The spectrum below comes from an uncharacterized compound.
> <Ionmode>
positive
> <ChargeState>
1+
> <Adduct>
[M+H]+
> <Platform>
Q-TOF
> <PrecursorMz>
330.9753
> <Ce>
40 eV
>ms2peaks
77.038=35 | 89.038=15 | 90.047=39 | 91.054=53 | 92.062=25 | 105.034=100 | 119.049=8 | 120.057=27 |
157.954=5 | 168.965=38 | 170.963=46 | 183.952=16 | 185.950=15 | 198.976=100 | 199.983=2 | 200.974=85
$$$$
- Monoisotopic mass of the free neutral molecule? 329.9674
- Major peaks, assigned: 198.976 C8H8BrO+, 168.965 C7H6Br+, 91.054 C7H7+, 90.047 C7H6+, 77.038 C6H5+
- What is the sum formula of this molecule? C11H11BrN2O3S
- What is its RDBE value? 7
- SMILES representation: COc1cc(S(=O)(=O)n2cccn2)c(C)cc1Br
